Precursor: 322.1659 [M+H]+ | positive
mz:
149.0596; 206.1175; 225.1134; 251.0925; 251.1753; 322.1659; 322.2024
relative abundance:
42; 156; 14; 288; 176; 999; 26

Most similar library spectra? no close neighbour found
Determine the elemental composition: C18H19N5O
For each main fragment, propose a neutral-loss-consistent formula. 149.0596 C7H7N3O+
Proposed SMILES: O=C(NCc1ccc(-n2cnc3ccccc32)nc1)NC1CCC1
Instrument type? Orbitrap ID-X
Which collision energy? NCE 20
